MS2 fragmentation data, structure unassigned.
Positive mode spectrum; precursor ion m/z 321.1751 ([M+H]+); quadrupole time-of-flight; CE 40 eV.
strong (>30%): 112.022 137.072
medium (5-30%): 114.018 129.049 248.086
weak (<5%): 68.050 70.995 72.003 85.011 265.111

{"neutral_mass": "320.1671", "precursor_ion": "C16H25N4OS+", "formula": "C16H24N4OS", "rdbe": "7", "groups": "amide, pyrazole, thiazole", "smiles": "c1c(C(=O)NCc2nc(C)cs2)nn(C(C)(C)C)c1C(C)C"}
